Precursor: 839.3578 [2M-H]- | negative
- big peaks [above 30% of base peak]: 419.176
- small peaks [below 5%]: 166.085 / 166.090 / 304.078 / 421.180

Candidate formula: C20H28N4O4S
SMILES: CCc1[nH]c(C(=O)Nc2nc(CN3CC(C)OC(C)C3)cs2)c(C)c1C(=O)OC
MS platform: Bruker timsTOF Pro 2
CE: 40 eV
Collision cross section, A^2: 287.3
